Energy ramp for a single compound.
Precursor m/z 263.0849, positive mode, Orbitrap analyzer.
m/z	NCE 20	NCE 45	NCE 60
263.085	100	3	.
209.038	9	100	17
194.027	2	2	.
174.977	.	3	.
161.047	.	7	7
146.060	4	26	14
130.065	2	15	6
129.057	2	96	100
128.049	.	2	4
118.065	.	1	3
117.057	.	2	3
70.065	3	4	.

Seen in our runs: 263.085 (C13H15N2O2S+) tops the low-energy scan, 129.057 (C9H7N+) tops the high-energy scan.
Adduct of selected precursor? [M+H]+. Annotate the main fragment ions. 209.038 C9H9N2O2S+, 130.065 C9H8N+, 129.057 C9H7N+. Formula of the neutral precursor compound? C13H14N2O2S. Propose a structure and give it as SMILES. c1cc(S(=O)(=O)NCC2CC2)cc2cccnc12.
